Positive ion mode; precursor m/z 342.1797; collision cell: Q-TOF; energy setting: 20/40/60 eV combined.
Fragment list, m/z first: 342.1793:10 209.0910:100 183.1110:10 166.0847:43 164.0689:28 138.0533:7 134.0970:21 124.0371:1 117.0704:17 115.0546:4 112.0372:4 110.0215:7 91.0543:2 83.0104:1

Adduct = [M+H]+
Formula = C17H22F3N3O
Smiles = O=C(NCC1CCN(CC(F)(F)F)C1)NC1Cc2ccccc2C1
